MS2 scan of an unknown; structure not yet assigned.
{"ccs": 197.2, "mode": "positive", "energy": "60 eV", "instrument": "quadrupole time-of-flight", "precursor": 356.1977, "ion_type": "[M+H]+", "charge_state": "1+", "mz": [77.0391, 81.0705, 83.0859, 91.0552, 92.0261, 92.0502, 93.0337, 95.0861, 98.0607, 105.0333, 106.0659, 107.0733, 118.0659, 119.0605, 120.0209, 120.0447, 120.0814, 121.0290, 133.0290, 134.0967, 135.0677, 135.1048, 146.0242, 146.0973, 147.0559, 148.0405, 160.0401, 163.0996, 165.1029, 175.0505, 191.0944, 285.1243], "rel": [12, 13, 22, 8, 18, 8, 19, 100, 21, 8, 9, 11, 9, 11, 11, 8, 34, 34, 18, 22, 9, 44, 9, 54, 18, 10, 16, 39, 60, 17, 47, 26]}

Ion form [M+H]+; neutral M computed as 356.1977 - 1.0073 = 355.1904.
Only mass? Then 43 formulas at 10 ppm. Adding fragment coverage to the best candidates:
C13H25N9OS +0.4 ppm, 100%
C20H25N3O3 +2.3 ppm, 100%
C15H26ClN7O +4.8 ppm, 100%
C14H26N7O2P +5.2 ppm, 100%
Equal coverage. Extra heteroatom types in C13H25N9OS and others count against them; C20H25N3O3 stands (+2.3 ppm, RDBE 10).
Product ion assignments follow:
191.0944 C11H13NO2+, loss of C9H13N2O
165.1029 C9H13N2O+, loss of C11H13NO2
163.0996 C10H13NO+, loss of C10H13N2O2
146.0973 C10H12N+, loss of C10H14N2O3
135.1048 C9H13N+, loss of C11H13N2O3
121.0290 C7H5O2+, loss of C13H21N3O
120.0814 C8H10N+, loss of C12H16N2O3
Candidate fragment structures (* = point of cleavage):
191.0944 *Oc1ccc(C(=O)N2CCCC2)cc1
165.1029 *Cc1noc(C2CCCCC2)n1
121.0290 *Oc1ccc(C(*)=O)cc1
The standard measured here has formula C20H25N3O3 and structure O=C(c1ccc(OCc2noc(C3CCCCC3)n2)cc1)N1CCCC1.
